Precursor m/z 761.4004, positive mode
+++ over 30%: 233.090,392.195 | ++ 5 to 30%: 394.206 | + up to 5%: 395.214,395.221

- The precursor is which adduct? [2M+Na]+
- Elemental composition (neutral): C21H27N3O3
- Note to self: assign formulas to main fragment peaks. 392.195 C21H27N3NaO3+, 233.090 C10H14N2NaO3+
- Structure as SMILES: O=C(NC1CCN(C2CCOCC2)C1=O)N1CCC=C(c2ccccc2)C1
- MS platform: Bruker timsTOF Pro 2
- Collision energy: 60 eV
- CCS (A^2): 277.0
